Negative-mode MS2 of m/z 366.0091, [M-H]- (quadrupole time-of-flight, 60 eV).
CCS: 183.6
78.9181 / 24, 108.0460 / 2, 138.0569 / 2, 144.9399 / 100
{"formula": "C14H14BrN3O4", "precursor_ion": "C14H13BrN3O4-", "fragments": "144.9399 C3H2BrN2-; 78.9181 Br-", "name": "1-{5-[(4-bromo-1H-pyrazol-1-yl)methyl]furan-2-carbonyl}pyrrolidine-2-carboxylic acid", "smiles": "O=C(O)C1CCCN1C(=O)c1ccc(Cn2cc(Br)cn2)o1"}
